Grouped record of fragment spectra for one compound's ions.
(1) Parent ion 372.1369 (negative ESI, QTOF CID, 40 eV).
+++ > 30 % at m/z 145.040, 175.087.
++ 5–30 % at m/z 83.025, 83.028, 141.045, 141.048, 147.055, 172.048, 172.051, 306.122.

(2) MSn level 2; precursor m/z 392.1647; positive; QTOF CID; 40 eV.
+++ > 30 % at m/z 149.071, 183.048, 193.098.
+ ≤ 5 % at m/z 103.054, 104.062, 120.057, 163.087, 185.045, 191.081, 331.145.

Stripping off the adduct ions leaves 391.1547 from 372.1369 as [M-H-H2O]-, 391.1574 from 392.1647 as [M+H]+.
Formula: C19H25N3O4S
Fragments: from the [M-H-H2O]- precursor, 175.087 C10H11N2O-; 172.051 C9H6N3O-; 147.055 C8H7N2O-; 145.040 C8H5N2O-
Smiles: Cc1ccc(CNC(=O)c2nn(C)c3c2CC(C)OC3C)cc1S(C)(=O)=O
